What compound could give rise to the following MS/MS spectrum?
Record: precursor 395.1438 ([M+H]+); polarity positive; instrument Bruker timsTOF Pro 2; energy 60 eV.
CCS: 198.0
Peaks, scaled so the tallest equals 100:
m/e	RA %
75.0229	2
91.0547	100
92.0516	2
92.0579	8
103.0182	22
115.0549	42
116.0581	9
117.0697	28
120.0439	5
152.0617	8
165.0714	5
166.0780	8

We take [M+H]+, so the intact neutral weighs 395.1438 - 1.0073 = 394.1365 Da.
Elemental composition C22H22N2O3S (+3.6 ppm, RDBE 13), picked from 152 formulas within 10 ppm.
Assigned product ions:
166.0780 C13H10+, loss of C9H13N2O3S
165.0714 C13H9+, loss of C9H14N2O3S
120.0439 C7H6NO+, loss of C15H17NO2S
117.0697 C9H9+, loss of C13H14N2O3S
115.0549 C9H7+, loss of C13H16N2O3S
103.0182 C7H3O+, loss of C15H20N2O2S
Substructures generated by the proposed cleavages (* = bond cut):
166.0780 *C(*)(c1ccccc1)c1ccccc1
165.0714 *C(*)(c1ccccc1)c1ccccc1
120.0439 *c1ccc(C(N)=O)cc1
103.0182 *C(=O)c1ccc(*)cc1
Pretty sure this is CC(CNS(=O)(=O)c1ccc(C(N)=O)cc1)(c1ccccc1)c1ccccc1 - formula checks out as C22H22N2O3S.
